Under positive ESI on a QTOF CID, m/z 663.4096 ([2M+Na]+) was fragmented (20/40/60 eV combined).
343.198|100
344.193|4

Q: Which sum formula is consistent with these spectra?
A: C18H28N2O3
Q: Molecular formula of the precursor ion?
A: C36H56N4NaO6+
